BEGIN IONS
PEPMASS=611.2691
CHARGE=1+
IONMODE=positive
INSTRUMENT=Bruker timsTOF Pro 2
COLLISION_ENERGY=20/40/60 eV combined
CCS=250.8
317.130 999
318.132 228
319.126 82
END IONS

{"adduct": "[2M+Na]+", "neutral_mass": "294.1402", "formula": "C15H22N2O2S", "precursor_ion": "C30H44N4NaO4S2+"}
